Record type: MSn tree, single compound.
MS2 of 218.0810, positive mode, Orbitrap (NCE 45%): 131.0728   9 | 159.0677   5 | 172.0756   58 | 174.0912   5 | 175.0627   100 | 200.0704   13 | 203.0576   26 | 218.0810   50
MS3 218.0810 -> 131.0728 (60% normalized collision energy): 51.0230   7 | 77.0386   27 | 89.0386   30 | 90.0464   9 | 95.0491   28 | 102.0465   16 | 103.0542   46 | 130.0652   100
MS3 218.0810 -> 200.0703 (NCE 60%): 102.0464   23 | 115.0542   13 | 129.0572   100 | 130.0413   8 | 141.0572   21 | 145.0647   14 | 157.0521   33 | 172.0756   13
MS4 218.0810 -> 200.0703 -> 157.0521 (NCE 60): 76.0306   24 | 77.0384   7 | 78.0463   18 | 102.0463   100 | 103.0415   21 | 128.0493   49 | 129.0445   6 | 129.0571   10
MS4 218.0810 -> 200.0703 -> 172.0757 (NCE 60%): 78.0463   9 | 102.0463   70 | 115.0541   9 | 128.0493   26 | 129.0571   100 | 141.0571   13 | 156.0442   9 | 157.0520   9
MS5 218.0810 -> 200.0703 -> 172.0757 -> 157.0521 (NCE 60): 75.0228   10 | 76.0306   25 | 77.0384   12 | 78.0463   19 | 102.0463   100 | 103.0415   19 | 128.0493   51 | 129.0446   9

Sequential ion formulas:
C12H12NO3+ -(C3H3O3)-> C9H9N+
C12H12NO3+ -(H2O)-> C12H10NO2+ -(C2H3O)-> C10H7NO+
C12H12NO3+ -(H2O)-> C12H10NO2+ -(CO)-> C11H10NO+ -(CH3)-> C10H7NO+
Ion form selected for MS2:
[M+H]+
Which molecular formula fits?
C12H11NO3
Structure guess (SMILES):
COc1ccc2cc(C(=O)O)c(C)nc2c1
